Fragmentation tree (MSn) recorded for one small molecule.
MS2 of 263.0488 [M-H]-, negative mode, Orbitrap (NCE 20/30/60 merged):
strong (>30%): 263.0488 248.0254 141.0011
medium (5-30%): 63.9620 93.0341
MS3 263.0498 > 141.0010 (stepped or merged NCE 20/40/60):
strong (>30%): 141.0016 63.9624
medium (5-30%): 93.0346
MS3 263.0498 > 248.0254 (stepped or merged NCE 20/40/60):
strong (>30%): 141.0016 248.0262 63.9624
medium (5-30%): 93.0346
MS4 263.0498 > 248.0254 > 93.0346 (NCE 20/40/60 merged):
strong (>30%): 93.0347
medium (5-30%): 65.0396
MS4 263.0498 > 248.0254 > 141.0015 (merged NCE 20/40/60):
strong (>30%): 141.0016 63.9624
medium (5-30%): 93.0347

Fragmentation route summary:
C12H11N2O3S- -(C6H6N2O)-> C6H5O2S-
C12H11N2O3S- -(CH3)-> C11H8N2O3S- -(C5H3N2O2S)-> C6H5O-
C12H11N2O3S- -(CH3)-> C11H8N2O3S- -(C5H3N2O)-> C6H5O2S-
Empirical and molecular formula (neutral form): C12H12N2O3S. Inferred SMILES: c1nc(OC)ccc1NS(=O)(=O)c1ccccc1.
